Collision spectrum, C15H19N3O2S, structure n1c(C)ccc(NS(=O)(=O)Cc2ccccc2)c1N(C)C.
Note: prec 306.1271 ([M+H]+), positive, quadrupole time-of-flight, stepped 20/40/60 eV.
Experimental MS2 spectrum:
strong (>30%): 122.0844 [C7H10N2+] 151.1110
medium (5-30%): 91.0544 [C7H7+] 306.1274 [C15H20N3O2S+] 80.0495 136.0874 [C7H10N3+] 94.0652 [C6H8N+]
